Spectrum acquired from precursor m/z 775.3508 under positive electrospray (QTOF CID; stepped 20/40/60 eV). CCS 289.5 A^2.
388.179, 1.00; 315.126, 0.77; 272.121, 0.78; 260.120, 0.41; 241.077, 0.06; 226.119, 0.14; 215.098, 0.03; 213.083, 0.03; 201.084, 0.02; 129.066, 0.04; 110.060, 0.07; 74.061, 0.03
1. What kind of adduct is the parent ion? [2M+H]+
2. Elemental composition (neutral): C19H22FN5O3
3. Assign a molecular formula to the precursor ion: C38H45F2N10O6+
4. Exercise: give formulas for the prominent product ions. 260.120 C14H15FN3O+, 241.077 C14H10FN2O+, 129.066 C5H9N2O2+, 110.060 C6H8NO+
5. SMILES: CN1C(=O)CC(CNC(=O)N2CCCO2)C1c1cnn(-c2ccc(F)cc2)c1
